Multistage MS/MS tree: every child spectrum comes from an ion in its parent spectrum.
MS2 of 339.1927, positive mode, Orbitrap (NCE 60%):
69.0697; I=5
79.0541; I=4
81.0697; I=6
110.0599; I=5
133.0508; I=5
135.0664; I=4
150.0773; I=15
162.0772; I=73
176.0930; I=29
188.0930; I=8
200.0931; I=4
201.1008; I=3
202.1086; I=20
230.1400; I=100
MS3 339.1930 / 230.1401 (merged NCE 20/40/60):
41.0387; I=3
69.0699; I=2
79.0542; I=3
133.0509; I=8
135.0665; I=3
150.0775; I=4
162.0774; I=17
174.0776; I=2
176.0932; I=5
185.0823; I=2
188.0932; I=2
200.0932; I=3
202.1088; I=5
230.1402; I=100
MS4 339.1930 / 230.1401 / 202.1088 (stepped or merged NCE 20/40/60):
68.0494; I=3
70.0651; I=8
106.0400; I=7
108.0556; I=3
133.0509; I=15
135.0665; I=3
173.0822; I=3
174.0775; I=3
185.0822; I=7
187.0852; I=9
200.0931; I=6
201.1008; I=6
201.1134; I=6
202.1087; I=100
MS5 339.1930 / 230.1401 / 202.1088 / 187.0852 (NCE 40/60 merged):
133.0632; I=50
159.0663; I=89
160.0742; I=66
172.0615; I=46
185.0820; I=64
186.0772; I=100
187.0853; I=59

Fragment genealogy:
C18H23N6O+, minus C6H7NO gives C12H16N5+, minus C2H4 gives C10H12N5+, minus CH3 gives C9H9N5+
{"adduct": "[M+H]+", "formula": "C18H22N6O", "smiles": "c12ncnc(N3CCC(COc4ccncc4C)CC3)c1ncn2C"}
